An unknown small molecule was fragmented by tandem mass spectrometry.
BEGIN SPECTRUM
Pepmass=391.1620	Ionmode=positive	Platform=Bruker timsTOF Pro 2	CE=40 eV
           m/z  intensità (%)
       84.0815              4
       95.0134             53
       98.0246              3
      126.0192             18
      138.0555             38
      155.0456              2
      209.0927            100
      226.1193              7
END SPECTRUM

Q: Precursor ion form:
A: [M+H]+
Q: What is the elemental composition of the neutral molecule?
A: C18H22N4O6
Q: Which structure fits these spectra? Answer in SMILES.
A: o1cccc1C(=O)NC(C)C(=O)NCC1CCCN1C(=O)c1cc(OC)no1
Q: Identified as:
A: (2S)-2-[(furan-2-yl)formamido]-N-{[1-(3-methoxy-1,2-oxazole-5-carbonyl)pyrrolidin-2-yl]methyl}propanamide
